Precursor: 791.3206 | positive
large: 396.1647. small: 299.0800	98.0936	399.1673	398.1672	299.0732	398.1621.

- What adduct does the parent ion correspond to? [2M+H]+
- Which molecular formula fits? C18H20F3N5O2
- What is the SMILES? O=C(NCc1nnc2ccc(C(F)(F)F)cn12)C1CC(=O)N(C2CCCC2)C1
- Instrument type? Bruker timsTOF Pro 2
- Energy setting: 40 eV
- Collision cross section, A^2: 262.1
